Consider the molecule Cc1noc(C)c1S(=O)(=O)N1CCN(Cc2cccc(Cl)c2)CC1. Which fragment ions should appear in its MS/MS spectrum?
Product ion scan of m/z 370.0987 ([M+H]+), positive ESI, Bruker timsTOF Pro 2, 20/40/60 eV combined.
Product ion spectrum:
"mass","norm. int."
"83.0607","31"
"89.0386","81"
"90.0462","27"
"98.9999","38"
"125.0158","1000"
"168.0579","114"
"370.0986","467"
Collision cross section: 182.7
